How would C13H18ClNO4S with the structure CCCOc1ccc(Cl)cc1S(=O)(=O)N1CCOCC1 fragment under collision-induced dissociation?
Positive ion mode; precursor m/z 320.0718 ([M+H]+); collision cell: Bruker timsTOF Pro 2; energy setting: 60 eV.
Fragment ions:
[[98.9998, 1.00] [114.9948, 0.42] [88.0755, 0.38] [86.0599, 0.37] [130.9723, 0.22] [146.9675, 0.19] [142.9900, 0.19]]
Ion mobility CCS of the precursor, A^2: 164.1
